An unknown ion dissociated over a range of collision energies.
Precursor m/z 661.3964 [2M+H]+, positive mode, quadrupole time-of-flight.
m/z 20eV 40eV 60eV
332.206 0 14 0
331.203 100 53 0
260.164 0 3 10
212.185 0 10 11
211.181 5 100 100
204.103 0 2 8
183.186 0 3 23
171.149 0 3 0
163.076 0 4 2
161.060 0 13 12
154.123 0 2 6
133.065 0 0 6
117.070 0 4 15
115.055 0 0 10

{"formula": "C19H26N2O3", "smiles": "CC(C)CN1CCN(C(=O)c2ccccc2OC2CC2)C(C)C1=O", "name": "4-(2-cyclopropoxybenzoyl)-3-methyl-1-(2-methylpropyl)piperazin-2-one"}
